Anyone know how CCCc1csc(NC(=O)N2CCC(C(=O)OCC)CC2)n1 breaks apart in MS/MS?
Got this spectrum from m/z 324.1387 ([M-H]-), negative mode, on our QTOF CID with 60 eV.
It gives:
+++ (30-100%)	128.0715 [C6H10NO2-] 224.1024
++ (5-30%)	92.0519 [C6H6N-] 125.0164 [C5H5N2S-] 156.1004 224.1083
